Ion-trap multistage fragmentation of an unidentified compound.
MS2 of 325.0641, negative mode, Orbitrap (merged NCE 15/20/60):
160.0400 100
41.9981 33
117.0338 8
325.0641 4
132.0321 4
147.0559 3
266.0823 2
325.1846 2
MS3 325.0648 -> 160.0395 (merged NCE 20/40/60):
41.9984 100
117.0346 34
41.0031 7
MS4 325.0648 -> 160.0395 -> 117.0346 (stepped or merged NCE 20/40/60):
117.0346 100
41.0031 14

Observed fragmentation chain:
C17H13N2O3S- -(C8H7NOS)-> C9H6NO2- -(CHNO)-> C8H5O-
1. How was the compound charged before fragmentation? [M-H]-
2. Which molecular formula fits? C17H14N2O3S
3. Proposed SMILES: COc1cccc(NC(=S)NC(=O)c2cc3ccccc3o2)c1
